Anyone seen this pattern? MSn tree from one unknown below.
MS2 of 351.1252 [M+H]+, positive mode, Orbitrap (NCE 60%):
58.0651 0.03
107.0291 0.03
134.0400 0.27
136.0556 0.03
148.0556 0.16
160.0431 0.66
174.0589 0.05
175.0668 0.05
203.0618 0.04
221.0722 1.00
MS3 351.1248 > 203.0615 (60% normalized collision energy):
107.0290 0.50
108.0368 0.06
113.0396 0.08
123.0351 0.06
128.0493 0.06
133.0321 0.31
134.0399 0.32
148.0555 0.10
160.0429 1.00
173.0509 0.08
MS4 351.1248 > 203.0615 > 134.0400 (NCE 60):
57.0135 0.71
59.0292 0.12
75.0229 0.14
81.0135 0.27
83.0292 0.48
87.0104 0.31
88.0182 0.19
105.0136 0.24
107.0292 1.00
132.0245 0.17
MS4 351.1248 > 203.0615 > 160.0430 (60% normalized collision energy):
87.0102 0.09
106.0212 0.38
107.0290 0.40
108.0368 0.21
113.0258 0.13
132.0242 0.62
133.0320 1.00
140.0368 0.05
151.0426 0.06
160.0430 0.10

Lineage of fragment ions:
C19H16FN4O2+ -(C8H8N2O)-> C11H8FN2O+ -(C2H3O)-> C9H5FN2+
formula	C19H15FN4O2
smiles	Cc1cc(C(=O)Nc2ccc3c(c2)C(=O)NC3)nn1-c1ccc(F)cc1
